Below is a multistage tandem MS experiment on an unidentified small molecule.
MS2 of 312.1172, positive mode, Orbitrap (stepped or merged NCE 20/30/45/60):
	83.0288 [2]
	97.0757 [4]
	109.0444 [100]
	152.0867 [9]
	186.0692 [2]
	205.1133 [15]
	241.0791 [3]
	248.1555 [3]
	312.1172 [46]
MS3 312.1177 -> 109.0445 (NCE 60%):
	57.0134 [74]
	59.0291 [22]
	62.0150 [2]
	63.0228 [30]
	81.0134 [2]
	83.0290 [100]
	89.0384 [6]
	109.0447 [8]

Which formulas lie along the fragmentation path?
C14H19FN3O2S+ -(C7H13N3O2S)-> C7H6F+
1. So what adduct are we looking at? [M+H]+
2. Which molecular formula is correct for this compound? C14H18FN3O2S
3. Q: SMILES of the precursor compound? Cc1cc(C)n(CCNS(=O)(=O)Cc2cccc(F)c2)n1
